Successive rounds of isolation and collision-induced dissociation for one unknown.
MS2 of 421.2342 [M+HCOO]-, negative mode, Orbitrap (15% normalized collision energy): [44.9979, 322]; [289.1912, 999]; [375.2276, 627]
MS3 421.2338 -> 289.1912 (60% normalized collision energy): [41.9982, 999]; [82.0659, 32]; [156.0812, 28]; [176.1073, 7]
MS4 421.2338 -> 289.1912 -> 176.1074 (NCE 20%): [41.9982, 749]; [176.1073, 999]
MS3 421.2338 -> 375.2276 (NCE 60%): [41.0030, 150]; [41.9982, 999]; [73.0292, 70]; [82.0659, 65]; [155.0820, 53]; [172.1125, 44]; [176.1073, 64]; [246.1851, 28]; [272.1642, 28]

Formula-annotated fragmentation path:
C22H33N2O6- -(C5H8O4)-> C17H25N2O2- -(C6H11NO)-> C11H14NO-
C22H33N2O6- -(CH2O2)-> C21H31N2O4-
Question: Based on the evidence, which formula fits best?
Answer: C21H32N2O4
Question: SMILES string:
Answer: COC(=O)CCNC(=O)C(CC(C)C)NC(=O)c1ccc(C(C)(C)C)cc1
